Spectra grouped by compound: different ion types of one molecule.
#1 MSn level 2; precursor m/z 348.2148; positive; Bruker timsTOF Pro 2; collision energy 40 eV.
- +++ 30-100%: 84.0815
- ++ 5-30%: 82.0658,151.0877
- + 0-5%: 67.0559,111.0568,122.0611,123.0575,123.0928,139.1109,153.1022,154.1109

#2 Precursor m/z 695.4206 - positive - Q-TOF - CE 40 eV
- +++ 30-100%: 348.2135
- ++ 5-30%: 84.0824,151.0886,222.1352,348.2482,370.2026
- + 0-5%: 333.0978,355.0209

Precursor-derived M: 347.2075 from 348.2148 as [M+H]+, 347.2067 from 695.4206 as [2M+H]+.
Which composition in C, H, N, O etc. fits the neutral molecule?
C16H25N7O2
Key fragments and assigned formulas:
from the [2M+H]+ precursor, 348.2135 C16H26N7O2+, 222.1352 C10H16N5O+, 84.0824 C5H10N+
Structure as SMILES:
CC(NC(=O)c1cn(C2CCNCC2)nn1)c1nc(C(C)(C)C)no1
Name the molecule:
N-[1-(3-tert-butyl-1,2,4-oxadiazol-5-yl)ethyl]-1-(piperidin-4-yl)-1H-1,2,3-triazole-4-carboxamide
